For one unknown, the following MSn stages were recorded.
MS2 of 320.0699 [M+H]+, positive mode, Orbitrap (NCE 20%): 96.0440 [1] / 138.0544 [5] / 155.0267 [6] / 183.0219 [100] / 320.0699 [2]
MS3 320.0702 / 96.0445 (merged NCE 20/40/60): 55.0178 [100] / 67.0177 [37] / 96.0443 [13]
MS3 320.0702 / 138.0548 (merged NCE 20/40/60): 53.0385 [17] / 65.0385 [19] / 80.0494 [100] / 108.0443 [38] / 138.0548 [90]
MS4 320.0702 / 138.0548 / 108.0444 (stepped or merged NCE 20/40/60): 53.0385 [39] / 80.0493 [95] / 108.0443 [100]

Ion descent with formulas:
C14H14N3O4S+, minus C9H8N2O3S gives C5H6NO+
C14H14N3O4S+, minus C7H6N2O2S gives C7H8NO2+, minus CH2O gives C6H6NO+
What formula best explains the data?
C14H13N3O4S
Please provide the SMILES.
Cc1cc(=O)nc(SCC(=O)Nc2ccc3c(c2)OCO3)[nH]1
